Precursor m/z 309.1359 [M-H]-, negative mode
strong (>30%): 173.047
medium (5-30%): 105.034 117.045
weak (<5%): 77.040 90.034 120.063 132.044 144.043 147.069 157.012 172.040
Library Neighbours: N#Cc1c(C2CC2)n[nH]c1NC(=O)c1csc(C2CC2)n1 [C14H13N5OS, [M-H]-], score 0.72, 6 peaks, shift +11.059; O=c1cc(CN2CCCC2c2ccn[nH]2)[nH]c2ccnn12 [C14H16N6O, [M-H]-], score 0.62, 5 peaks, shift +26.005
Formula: C17H18N4O2
Fragments: 173.047 C8H5N4O-; 147.069 C7H7N4-; 117.045 C7H5N2-; 105.034 C7H5O-
Smiles: CCOC(C(=O)Nc1cnc2n[nH]c(C)c2c1)c1ccccc1
Instrument: Bruker timsTOF Pro 2
Collision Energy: 60 eV
Ccs: 181.9
